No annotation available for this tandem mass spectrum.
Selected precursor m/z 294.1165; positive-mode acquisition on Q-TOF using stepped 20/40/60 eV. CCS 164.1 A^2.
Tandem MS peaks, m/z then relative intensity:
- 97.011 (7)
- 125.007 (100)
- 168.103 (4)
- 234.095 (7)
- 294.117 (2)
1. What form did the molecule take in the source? [M+H]+
2. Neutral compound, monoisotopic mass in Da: 293.1086
3. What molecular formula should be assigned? C15H19NO3S
4. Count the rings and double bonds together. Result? 7
5. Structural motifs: ester; amide; methoxy; pyrrolidine; thiophene
6. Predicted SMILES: COC(=O)C1C2CCCC2CN1C(=O)c1sccc1C
